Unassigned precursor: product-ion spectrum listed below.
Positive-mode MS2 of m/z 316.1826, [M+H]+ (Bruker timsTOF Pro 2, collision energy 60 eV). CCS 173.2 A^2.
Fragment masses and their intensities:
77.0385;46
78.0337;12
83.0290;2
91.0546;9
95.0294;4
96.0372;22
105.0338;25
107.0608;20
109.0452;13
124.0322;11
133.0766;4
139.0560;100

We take [M+H]+, so the intact neutral weighs 316.1826 - 1.0073 = 315.1753 Da.
Of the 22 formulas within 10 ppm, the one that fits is C18H22FN3O (+2.0 ppm, RDBE 9).
Key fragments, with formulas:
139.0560 C8H8FO+, loss of C10H15N3
107.0608 C6H7N2+, loss of C12H16FNO
105.0338 C7H5O+, loss of C11H18FN3
96.0372 C6H5F+, loss of C12H18N3O
77.0385 C6H5+, loss of C12H18FN3O; phenyl
Substructures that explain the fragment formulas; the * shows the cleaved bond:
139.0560 *Cc1ccc(OC)c(F)c1
105.0338 *c1ccc(OC)c(*)c1
96.0372 *c1ccc(*)c(F)c1
What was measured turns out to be COc1ccc(CNC2CCN(c3ccccn3)CC2)cc1F, i.e. C18H22FN3O.
